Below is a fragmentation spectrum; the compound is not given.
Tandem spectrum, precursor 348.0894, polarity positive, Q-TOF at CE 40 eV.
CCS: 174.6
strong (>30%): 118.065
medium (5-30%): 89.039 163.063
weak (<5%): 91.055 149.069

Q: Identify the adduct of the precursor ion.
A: [M+H]+
Q: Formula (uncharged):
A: C17H17NO5S
Q: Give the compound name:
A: 1-[4-(methoxymethyl)benzenesulfonyl]-2,3-dihydro-1H-indole-2-carboxylic acid
Q: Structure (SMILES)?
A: COCc1ccc(S(=O)(=O)N2c3ccccc3CC2C(=O)O)cc1
